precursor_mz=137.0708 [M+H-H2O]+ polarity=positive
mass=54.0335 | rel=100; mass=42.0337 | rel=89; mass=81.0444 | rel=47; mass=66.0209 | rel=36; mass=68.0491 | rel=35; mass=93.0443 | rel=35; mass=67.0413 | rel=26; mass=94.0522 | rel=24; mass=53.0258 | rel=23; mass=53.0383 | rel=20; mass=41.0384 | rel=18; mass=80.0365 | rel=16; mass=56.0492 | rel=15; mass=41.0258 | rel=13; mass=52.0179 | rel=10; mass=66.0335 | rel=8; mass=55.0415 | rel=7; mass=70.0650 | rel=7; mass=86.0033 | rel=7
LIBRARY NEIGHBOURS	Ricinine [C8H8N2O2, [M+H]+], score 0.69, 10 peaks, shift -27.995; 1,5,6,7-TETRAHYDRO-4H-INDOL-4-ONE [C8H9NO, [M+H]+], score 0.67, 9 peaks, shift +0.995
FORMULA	C7H10N2O2
PRECURSOR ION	C7H9N2O+
FRAGMENTS	94.0522 C5H6N2+; 93.0443 C5H5N2+; 81.0444 C4H5N2+; 80.0365 C4H4N2+; 66.0209 C3H2N2+
SMILES	CCc1cc(C(=O)O)nn1C
NAME	5-ethyl-1-methyl-1H-pyrazole-3-carboxylic acid
INSTRUMENT	Orbitrap ID-X
COLLISION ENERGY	60% (normalized)
